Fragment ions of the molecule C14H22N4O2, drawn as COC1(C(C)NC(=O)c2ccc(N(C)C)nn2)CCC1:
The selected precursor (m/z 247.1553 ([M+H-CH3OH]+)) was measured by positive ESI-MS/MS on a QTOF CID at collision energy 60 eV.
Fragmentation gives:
strong (over 30%): 79.0417 [C5H5N+] / 93.0449 [C5H5N2+]
medium (5 to 30%): 94.0653 [C6H8N+] / 80.0366 [C4H4N2+] / 78.0343
weak (up to 5%): 64.0184 [C4H2N+] / 95.0609 / 107.0472 [C7H7O+] / 81.0452 [C4H5N2+] / 77.0380 [C6H5+] / 66.0335 [C4H4N+] / 68.0502 [C4H6N+]
